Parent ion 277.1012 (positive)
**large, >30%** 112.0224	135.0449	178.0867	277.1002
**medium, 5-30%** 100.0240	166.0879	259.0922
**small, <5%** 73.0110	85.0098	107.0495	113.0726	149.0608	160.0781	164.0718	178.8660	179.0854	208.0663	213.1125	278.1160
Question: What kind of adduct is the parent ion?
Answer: [M+H]+
Question: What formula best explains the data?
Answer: C14H16N2O2S
Question: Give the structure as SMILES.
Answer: Cc1ncsc1CN(C)Cc1ccc(C(=O)O)cc1
Question: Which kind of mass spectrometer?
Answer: Bruker timsTOF Pro 2
Question: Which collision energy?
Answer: 20 eV
Question: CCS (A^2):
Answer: 161.9
